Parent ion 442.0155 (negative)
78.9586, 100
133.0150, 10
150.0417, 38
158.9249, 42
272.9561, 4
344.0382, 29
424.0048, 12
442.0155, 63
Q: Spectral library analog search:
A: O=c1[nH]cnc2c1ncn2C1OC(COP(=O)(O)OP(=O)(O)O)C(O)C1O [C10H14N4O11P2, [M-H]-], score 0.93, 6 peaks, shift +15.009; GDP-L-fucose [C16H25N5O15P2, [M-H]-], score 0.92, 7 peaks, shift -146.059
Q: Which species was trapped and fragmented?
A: [M-H]-
Q: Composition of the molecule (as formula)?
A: C10H15N5O11P2
Q: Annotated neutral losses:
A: H2O (water) to 424.0048; H3O4P (phosphoric acid) to 344.0382
Q: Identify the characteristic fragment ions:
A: 78.9586 = metaphosphate
Q: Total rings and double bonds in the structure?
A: 7
Q: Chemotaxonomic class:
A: Purine ribonucleotides
Q: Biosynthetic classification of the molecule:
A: Carbohydrates / Nucleosides
Q: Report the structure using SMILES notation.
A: Nc1nc(=O)c2ncn(C3OC(COP(=O)(O)OP(=O)(O)O)C(O)C3O)c2[nH]1
Q: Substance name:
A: Guanosine Diphosphate
Q: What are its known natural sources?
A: Homo sapiens
Q: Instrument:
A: Orbitrap ID-X
Q: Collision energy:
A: merged NCE 20/30/60
